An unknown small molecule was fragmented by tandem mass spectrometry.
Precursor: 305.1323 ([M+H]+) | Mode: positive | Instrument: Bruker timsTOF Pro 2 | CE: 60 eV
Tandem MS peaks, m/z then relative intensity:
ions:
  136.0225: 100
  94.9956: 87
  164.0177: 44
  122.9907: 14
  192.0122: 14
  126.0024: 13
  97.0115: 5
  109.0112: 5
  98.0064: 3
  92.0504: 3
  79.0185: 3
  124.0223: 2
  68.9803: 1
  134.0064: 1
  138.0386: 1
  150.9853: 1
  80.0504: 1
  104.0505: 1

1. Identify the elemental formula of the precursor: C16H21N2O2S+
2. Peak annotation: 192.0122 C9H6NO2S+, 164.0177 C8H6NOS+, 136.0225 C7H6NS+, 98.0064 C4H4NS+
3. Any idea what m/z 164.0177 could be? C8H6NOS+
4. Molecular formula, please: C16H20N2O2S
5. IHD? 8
6. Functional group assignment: amide, furan, thiazole
7. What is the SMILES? c1c(C(=O)N2CC(C(C)(C)C)C2)coc1-c1csc(C)n1
